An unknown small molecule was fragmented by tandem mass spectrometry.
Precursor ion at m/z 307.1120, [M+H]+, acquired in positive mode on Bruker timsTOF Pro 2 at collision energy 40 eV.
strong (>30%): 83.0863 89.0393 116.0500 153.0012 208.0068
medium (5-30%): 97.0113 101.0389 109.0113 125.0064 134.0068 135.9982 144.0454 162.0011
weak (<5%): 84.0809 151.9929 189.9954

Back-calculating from [M+H]+, 307.1120 - 1.0073 yields a neutral mass of 306.1047 Da.
We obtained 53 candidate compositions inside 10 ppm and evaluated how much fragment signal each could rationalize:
C10H13F3N6O2 -1.6 ppm, 84%
C15H18N2O3S +3.0 ppm, 100%
C11H17F2N4O2P -3.3 ppm, 75%
C9H19N6O2PS +6.3 ppm, 92%
C12H16F2N2O5 +6.5 ppm, 76%
Taking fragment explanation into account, C15H18N2O3S ranks highest (+3.0 ppm; RDBE 8).
Going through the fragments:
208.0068 C9H6NO3S+, loss of C6H13N
153.0012 C7H5O2S+, loss of C8H14N2O
144.0454 C9H6NO+, loss of C6H13NO2S
116.0500 C8H6N+, loss of C7H13NO3S
83.0863 C6H11+, loss of C9H8N2O3S
Fragment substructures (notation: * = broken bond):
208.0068 *S(=O)(=O)c1ccccc1-c1ccno1
144.0454 *c1ccccc1-c1ccno1
83.0863 *CCCC(*)(C)C
The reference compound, CC1(C)CCCN1S(=O)(=O)c1ccccc1-c1ccno1, has the formula C15H18N2O3S.
